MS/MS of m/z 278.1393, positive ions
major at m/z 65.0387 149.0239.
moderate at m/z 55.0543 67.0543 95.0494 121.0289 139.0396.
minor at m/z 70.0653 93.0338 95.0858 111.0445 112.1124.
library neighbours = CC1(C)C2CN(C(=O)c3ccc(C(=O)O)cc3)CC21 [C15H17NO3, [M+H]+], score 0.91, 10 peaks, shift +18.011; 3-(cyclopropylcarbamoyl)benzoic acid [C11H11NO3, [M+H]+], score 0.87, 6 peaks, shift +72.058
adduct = [M+H]+
neutral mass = 277.1314
formula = C15H19NO4
rdbe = 7
smiles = O=C(O)c1ccc(C(=O)N2CCCC2CCCO)cc1
instrument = Orbitrap ID-X
collision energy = NCE 60
